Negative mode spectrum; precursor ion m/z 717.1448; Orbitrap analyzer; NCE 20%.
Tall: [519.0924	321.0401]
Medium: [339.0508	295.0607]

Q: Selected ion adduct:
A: [M-H]-
Q: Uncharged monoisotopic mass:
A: 718.1534
Q: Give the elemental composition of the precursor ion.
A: C36H29O16-
Q: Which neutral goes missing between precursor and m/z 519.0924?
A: C9H10O5
Q: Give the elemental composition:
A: C36H30O16
Q: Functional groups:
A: carboxylic acid, ester, phenol, benzene ring
Q: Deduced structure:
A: O=C(C=Cc1ccc(O)c(O)c1C(=Cc1ccc(O)c(O)c1)C(=O)OC(Cc1ccc(O)c(O)c1)C(=O)O)OC(Cc1ccc(O)c(O)c1)C(=O)O
Q: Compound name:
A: Salvianolic acid E
